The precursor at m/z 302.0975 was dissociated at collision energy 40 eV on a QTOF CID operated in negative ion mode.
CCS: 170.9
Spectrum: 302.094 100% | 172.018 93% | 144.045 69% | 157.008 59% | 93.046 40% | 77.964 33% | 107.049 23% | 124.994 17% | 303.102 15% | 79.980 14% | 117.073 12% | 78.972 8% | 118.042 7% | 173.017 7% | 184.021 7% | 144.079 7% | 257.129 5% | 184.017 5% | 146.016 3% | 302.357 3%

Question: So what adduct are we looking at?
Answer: [M-H]-
Question: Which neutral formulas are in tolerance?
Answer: C15H14F5N (+0.4 ppm), C15H17N3O2S (+2.1 ppm), C10H18ClN7S (+4.9 ppm); 46 CHNOPSFCl formulas within 10 ppm
Question: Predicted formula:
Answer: C15H17N3O2S
Question: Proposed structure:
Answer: S(N)(=O)(=O)c1cccnc1NCC1(c2ccccc2)CC1
